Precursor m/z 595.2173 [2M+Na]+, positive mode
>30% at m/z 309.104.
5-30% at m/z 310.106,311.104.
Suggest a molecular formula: C16H18N2OS
Instrument: Bruker timsTOF Pro 2
Energy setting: stepped 20/40/60 eV
Collision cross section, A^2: 254.7
